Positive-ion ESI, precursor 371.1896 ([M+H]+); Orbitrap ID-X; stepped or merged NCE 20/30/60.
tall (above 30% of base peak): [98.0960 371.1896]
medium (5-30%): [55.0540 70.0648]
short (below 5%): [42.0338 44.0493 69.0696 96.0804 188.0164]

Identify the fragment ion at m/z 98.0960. C6H12N+
Lost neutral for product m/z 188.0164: C10H21N3
Molecular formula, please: C20H26N4OS
Which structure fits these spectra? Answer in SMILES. CN1CCC(N2CCN(C(=O)c3ccc(-c4cccs4)nc3)CC2)CC1
Q: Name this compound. 1-(1-METHYLPIPERIDIN-4-YL)-4-[6-(THIOPHEN-2-YL)PYRIDINE-3-CARBONYL]PIPERAZINE
